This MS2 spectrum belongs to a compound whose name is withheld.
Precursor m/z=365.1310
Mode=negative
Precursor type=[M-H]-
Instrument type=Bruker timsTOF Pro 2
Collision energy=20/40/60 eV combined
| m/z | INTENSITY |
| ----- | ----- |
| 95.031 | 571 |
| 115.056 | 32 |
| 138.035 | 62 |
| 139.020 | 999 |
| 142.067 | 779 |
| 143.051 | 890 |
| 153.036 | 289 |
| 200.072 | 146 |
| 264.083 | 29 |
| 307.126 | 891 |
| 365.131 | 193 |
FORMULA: C21H19FN2O3
SMILES: c1cc2ccccc2cc1OCC(=O)NCCNC(=O)c1ccc(F)cc1
